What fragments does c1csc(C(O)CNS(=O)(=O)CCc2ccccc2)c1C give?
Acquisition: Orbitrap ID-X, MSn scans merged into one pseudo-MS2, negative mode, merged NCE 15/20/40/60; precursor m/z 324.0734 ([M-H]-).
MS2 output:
| peak_mz | Rel. Int. [%] |
| :--- | :--- |
| 44.9977 | 3 |
| 56.9801 | 3 |
| 58.0294 | 54 |
| 63.9618 | 33 |
| 64.9697 | 56 |
| 70.9957 | 19 |
| 72.0084 | 8 |
| 75.9855 | 24 |
| 96.0035 | 4 |
| 97.0112 | 100 |
| 121.9909 | 8 |
| 156.0477 | 17 |
| 220.0090 | 62 |
| 226.0523 | 3 |
| 324.0711 | 8 |
